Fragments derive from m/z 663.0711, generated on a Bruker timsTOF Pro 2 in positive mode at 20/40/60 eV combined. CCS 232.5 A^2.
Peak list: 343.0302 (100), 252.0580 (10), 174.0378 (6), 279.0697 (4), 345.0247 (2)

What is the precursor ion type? [2M+Na]+. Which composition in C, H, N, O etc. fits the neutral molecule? C13H12N4O2S2. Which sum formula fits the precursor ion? C26H24N8NaO4S4+. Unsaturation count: 10.
